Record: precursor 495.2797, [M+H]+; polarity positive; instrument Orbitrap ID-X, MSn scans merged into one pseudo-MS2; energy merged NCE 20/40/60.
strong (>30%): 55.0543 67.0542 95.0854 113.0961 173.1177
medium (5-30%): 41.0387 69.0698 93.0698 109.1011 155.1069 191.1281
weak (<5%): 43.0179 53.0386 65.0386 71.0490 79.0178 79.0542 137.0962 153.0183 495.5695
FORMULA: C23H42O11
PRECURSOR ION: C23H43O11+
RDBE: 3
CLASS: Carbohydrates and carbohydrate conjugates
SMILES: OC(CC(=O)O)CC(OC(=O)CC(O)CC(OC1OC(CO)C(O)C1O)C(C)CC)C(C)CC
